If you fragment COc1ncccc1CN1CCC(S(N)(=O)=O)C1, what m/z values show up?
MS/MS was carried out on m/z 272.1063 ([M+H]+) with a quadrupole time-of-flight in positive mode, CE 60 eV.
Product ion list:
78.035 (5) = C5H4N+
92.051 (100) = C6H6N+
94.066 (16) = C6H8N+
122.061 (4) = C7H8NO+
CCS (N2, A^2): 157.4
